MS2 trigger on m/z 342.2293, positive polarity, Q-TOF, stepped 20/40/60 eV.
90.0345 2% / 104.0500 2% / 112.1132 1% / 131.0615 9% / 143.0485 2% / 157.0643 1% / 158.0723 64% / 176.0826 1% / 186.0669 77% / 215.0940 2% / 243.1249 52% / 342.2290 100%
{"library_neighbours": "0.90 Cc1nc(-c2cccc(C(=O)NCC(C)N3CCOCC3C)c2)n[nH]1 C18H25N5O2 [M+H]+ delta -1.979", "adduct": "[M+H]+", "formula": "C19H27N5O", "precursor_ion": "C19H28N5O+", "smiles": "O=C(NCCCN1CCCC(C)C1)c1cncc(-c2cnn(C)c2)c1"}
